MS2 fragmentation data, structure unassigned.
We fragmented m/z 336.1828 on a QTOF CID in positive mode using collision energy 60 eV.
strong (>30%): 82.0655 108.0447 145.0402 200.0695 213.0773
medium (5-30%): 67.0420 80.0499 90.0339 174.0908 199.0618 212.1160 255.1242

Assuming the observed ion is [M+H]+, M is 336.1828 - 1.0073 = 335.1755 Da.
Entry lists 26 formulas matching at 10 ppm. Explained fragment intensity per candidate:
C16H22FN5O2 -0.7 ppm, 76%
C11H23ClFN9 +1.9 ppm, 96%
C19H21N5O +2.7 ppm, 97%
C16H25N5OS -7.3 ppm, 75%
C12H26N5O4P +9.8 ppm, 83%
Equal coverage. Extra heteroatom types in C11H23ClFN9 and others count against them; C19H21N5O stands (+2.7 ppm, RDBE 12).
Candidate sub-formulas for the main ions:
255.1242 C14H15N4O+, loss of C5H7N
213.0773 C11H9N4O+, loss of C8H13N
200.0695 C10H8N4O+, loss of C9H14N
108.0447 C6H6NO+, loss of C13H16N4
82.0655 C5H8N+, loss of C14H14N4O
Substructures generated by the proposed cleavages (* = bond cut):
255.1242 *C(=O)Nc1cccc(-c2nnc3n2CCCCC3)c1
108.0447 *C(=O)c1cccn1C
82.0655 *c1cccn1C
Final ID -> Cn1cccc1C(=O)Nc1cccc(-c2nnc3n2CCCCC3)c1 | C19H21N5O
